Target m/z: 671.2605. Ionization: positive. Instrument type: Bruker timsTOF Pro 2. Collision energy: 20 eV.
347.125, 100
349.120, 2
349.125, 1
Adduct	[2M+Na]+
Formula	C15H21ClN4O2
